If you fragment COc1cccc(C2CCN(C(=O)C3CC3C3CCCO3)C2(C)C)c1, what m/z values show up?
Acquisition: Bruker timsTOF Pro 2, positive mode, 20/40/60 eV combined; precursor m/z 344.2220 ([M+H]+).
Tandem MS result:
71.0493=17 "C4H7O+"; 77.0388=8 "C6H5+"; 91.0544=16 "C7H7+"; 121.0653=19 "C8H9O+"; 139.0758=32 "C8H11O2+"; 147.0808=25 "C10H11O+"; 160.0882=8 "C11H12O+"; 189.1280=37 "C13H17O+"; 206.1543=8 "C13H20NO+"; 232.1339=10 "C14H18NO2+"; 344.2223=100 "C21H30NO3+"
Collision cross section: 189.2
